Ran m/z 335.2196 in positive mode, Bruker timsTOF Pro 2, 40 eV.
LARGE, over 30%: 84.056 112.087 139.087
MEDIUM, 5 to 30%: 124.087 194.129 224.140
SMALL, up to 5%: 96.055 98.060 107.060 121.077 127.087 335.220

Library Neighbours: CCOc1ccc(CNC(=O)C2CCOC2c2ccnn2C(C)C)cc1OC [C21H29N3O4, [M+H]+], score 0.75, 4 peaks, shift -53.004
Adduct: [M+H]+
Formula: C16H26N6O2
Smiles: CCn1nnc(C)c1CNC1CCOC1c1cnn(CCOC)c1
